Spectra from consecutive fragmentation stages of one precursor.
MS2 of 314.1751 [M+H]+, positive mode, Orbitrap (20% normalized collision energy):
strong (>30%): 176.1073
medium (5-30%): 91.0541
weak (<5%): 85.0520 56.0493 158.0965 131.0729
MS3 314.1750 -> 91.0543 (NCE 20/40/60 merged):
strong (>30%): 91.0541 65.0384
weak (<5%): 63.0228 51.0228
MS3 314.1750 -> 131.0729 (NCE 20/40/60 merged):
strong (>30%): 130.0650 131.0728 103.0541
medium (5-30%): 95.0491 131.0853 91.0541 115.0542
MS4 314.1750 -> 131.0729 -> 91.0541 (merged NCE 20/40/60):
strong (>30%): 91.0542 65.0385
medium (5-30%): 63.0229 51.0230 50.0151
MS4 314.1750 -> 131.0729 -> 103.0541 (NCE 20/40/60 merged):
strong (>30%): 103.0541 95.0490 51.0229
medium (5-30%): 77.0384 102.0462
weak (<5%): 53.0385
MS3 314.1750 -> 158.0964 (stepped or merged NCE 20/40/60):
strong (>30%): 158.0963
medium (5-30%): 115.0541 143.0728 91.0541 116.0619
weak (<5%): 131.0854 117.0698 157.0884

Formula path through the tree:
C19H24NO3+ -(C12H17NO3)-> C7H7+
C19H24NO3+ -(C10H15O3)-> C9H9N+ -(C2H2N)-> C7H7+
C19H24NO3+ -(C10H15O3)-> C9H9N+ -(CH2N)-> C8H7+
C19H24NO3+ -(C8H12O3)-> C11H12N+
formula: C19H23NO3
class: Benzenoids / Phenol ethers
smiles: c1cccc(C(Oc2ccccc2OCC)C2CNCCO2)c1
name: Reboxetine
